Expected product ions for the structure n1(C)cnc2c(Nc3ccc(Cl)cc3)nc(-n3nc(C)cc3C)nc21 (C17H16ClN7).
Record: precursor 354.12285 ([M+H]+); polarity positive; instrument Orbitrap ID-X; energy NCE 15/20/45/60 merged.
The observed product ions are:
Abundant, 30-100%: m/z 354.12287 [C17H17ClN7+]; 258.05422 [C12H9ClN5+]; 223.08534 [C12H9N5+]
Less abundant, 5-30%: m/z 190.01661; 97.07586 [C5H9N2+]
Low abundance, 0-5%: m/z 243.03087 [C11H6ClN5+]; 222.07768 [C12H8N5+]; 196.07428; 195.06647; 148.06166 [C6H6N5+]; 138.01050; 121.05077
